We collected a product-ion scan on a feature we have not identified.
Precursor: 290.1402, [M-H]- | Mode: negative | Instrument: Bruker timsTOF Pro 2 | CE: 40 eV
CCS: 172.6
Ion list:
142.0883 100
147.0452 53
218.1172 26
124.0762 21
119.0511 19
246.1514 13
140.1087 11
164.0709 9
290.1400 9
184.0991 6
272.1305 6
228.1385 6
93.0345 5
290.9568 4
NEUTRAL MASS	291.1471
PRECURSOR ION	C16H20NO4-
FRAGMENTS	246.1514 C15H20NO2-, 184.0991 C9H14NO3-, 164.0709 C9H10NO2-, 147.0452 C9H7O2-, 142.0883 C7H12NO2-, 140.1087 C8H14NO-, 124.0762 C7H10NO-, 119.0511 C8H7O-
NEUTRAL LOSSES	CO2 (carbon dioxide) to 246.1514
FORMULA	C16H21NO4
RDBE	7
GROUPS	carboxylic acid, amide, phenol, benzene ring, piperidine
SMILES	c1(CCC(=O)N2CCC(CC(=O)O)CC2)ccc(O)cc1
NAME	2-{1-[3-(4-hydroxyphenyl)propanoyl]piperidin-4-yl}acetic acid
